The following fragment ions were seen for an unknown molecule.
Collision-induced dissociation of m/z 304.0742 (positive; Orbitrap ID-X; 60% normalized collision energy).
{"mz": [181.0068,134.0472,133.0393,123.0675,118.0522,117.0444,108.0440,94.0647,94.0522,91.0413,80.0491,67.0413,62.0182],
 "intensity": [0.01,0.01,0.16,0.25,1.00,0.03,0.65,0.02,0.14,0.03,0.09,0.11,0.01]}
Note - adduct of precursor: [M+H]+
m/z 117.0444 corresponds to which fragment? C7H5N2+
Which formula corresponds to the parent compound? C14H13N3O3S
Detected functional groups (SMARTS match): methoxy, aniline nitrogen, sulfonamide, benzene ring, pyridine
Annotated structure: COc1ccccc1NS(=O)(=O)c1c[nH]c2ncccc12
